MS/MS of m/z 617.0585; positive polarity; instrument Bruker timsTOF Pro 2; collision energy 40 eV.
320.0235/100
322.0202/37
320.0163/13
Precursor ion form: [2M+Na]+
State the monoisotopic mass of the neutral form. 297.0339
Provide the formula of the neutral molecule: C12H12ClN3O2S
